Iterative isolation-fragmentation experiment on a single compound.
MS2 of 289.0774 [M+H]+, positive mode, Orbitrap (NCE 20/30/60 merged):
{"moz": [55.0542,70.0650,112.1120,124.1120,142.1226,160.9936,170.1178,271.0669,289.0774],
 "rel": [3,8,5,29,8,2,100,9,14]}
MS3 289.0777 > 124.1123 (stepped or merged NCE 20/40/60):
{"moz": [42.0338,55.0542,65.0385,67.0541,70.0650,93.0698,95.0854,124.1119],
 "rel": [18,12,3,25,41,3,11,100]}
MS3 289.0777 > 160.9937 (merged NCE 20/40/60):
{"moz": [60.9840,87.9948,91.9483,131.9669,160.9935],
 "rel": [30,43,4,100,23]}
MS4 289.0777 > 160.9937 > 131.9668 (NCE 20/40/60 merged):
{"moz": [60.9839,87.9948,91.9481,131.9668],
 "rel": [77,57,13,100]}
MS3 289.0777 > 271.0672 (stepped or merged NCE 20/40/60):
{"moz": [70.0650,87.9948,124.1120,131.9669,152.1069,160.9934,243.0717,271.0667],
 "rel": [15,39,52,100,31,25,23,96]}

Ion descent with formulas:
C12H18ClN2O2S+ -(C4H4ClNO2S)-> C8H14N+
C12H18ClN2O2S+ -(C7H12O2)-> C5H6ClN2S+ -(CH3N)-> C4H3ClNS+
C12H18ClN2O2S+ -(H2O)-> C12H16ClN2OS+
{"formula": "C12H17ClN2O2S", "smiles": "C1CC(CC)(C(=O)O)CCN1Cc1ncc(Cl)s1", "name": "1-[(5-chloro-1,3-thiazol-2-yl)methyl]-4-ethylpiperidine-4-carboxylic acid"}
